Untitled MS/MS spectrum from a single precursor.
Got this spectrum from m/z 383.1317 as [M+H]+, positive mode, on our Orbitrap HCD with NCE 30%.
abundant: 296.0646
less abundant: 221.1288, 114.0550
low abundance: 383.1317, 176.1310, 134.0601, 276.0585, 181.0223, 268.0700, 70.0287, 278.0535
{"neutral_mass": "382.1253", "precursor_ion": "C17H18F3N4O3+", "fragments": "296.0646 C13H9F3N3O2+, 221.1288 C12H17N2O2+, 176.1310 C11H16N2+, 134.0601 C8H8NO+, 114.0550 C5H8NO2+", "neutral_losses": "C4H9NO (morpholine) to 296.0646", "formula": "C17H17F3N4O3", "rdbe": "10", "smiles": "Cc1c(NC(=O)c2cc(C(F)(F)F)[nH]n2)cccc1C(=O)N1CCOCC1"}
